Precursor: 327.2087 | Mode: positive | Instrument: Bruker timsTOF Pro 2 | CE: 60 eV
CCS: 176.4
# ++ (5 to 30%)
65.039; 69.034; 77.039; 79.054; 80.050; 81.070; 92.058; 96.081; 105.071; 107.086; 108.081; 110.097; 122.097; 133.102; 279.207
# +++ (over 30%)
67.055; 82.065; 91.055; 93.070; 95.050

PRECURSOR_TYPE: [M+H]+. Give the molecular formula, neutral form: C17H27FN2O3. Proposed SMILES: NC(=O)C1CCOC1CC1CCN(C(=O)C2(F)CCCC2)CC1.
